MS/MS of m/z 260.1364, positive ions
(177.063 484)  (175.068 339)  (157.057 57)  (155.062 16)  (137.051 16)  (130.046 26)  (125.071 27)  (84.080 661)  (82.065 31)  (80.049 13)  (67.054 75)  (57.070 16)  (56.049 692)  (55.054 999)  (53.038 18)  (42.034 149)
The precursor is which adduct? [M+H]+. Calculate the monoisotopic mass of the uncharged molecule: 259.1296. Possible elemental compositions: C10H13N9 (-1.0 ppm), C12H16F3N3 (-2.0 ppm), C9H17N5O4 (+4.1 ppm), C7H19F2N5OS (+5.0 ppm). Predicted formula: C12H16F3N3. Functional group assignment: secondary amine; pyridine; piperidine; trifluoromethyl. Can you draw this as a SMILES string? c1(N(C)C2CCNCC2)ccnc(C(F)(F)F)c1. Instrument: Orbitrap ID-X. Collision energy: NCE 60.
